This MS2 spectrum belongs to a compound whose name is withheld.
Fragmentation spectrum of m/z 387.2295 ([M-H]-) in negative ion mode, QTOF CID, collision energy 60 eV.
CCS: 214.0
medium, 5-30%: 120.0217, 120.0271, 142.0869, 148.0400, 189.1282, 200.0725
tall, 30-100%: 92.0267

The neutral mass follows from [M-H]- as 387.2295 + 1.0073 = 388.2368 Da.
Within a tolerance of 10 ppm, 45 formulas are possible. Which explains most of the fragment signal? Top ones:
C22H32N2O4 +1.5 ppm, 93%
C20H31F3N2O2 +7.8 ppm, 95%
C17H30F2N6O2 -7.9 ppm, 95%
C20H31F3N2O2 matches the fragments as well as C22H32N2O4; still, the formula is C22H32N2O4 (+1.5 ppm, RDBE 8).
Main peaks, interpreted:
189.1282 C13H17O-, loss of C9H14N2O3
148.0400 C8H6NO2-, loss of C14H25NO2
142.0869 C7H12NO2-, loss of C15H19NO2
120.0217 C7H4O2-, loss of C15H27N2O2
92.0267 C6H4O-, loss of C16H27N2O3
These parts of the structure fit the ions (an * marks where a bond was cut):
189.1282 *c1ccc(OCC2CCCCC2)cc1
120.0217 *Oc1ccc(C(*)=O)cc1
92.0267 *Oc1ccc(*)cc1
Top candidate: 2-({1-[4-(cyclohexylmethoxy)benzoyl]piperidin-4-yl}(methyl)amino)acetic acid, C22H32N2O4, SMILES CN(CC(=O)O)C1CCN(C(=O)c2ccc(OCC3CCCCC3)cc2)CC1
